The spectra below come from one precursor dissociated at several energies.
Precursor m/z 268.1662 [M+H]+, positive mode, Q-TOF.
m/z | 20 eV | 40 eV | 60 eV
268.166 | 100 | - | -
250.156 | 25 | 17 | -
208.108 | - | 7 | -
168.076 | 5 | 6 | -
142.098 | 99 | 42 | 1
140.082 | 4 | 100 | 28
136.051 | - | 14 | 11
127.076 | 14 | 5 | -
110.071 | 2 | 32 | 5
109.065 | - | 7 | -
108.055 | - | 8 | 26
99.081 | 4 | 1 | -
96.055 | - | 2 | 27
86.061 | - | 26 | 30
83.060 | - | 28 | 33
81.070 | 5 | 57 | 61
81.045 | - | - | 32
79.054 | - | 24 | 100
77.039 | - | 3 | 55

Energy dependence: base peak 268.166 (C13H22N3O3+) at low CE -> 79.054 (C6H7+) at high CE.
Top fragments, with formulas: 250.156 C13H20N3O2+; 142.098 C6H12N3O+; 140.082 C6H10N3O+; 136.051 C6H6N3O+; 127.076 C7H11O2+; 110.071 C5H8N3+; 108.055 C5H6N3+; 96.055 C4H6N3+. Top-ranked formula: C13H21N3O3. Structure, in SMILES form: C(Cn1cc(NC(=O)C2CCOC(C)C2)cn1)OC.
